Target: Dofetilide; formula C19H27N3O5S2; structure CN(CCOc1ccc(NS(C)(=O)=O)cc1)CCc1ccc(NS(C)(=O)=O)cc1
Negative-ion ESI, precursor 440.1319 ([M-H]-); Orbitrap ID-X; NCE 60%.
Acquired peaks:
big peaks: 78.9853 / 185.0143
mid-size peaks: 196.0429 / 63.9619 / 183.0350 / 169.9909 / 106.0293
small peaks: 76.9697 / 118.0656 / 107.0371
